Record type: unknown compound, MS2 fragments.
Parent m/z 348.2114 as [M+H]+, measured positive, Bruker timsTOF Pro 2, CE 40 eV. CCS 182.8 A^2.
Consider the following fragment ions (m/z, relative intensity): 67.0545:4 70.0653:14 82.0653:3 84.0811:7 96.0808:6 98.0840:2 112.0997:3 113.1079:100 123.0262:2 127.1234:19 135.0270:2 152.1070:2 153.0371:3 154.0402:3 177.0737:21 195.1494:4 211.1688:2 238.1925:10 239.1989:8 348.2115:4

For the [M+H]+ case the neutral comes to 348.2114 - 1.0073 = 347.2041 Da.
Candidate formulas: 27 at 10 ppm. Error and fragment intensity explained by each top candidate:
C19H29N3OS +2.9 ppm, 99%
C11H25N9O4 +3.4 ppm, 93%
C12H26FN9S +7.3 ppm, 89%
best_formula=C19H29N3OS ppm_error=+2.9 rdbe=7
Main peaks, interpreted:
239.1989 C13H25N3O+, loss of C6H5S
238.1925 C13H24N3O+, loss of C6H6S
177.0737 C11H13S+, loss of C8H17N3O
127.1234 C7H15N2+, loss of C12H15NOS
113.1079 C6H13N2+, loss of C13H17NOS
96.0808 C6H10N+, loss of C13H20N2OS
84.0811 C5H10N+, loss of C14H20N2OS
70.0653 C4H8N+, loss of C15H22N2OS
67.0545 C5H7+, loss of C14H23N3OS
Bond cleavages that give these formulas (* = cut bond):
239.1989 *C1(C(=O)NCC2CN(C)CCN2C)CCCC1
238.1925 *C1(C(=O)NCC2CN(C)CCN2C)CCCC1
177.0737 *C1(Sc2ccccc2)CCCC1
127.1234 *CC1CN(C)CCN1C
So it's CN1CCN(C)C(CNC(=O)C2(Sc3ccccc3)CCCC2)C1, which fits C19H29N3OS.
Stereochemistry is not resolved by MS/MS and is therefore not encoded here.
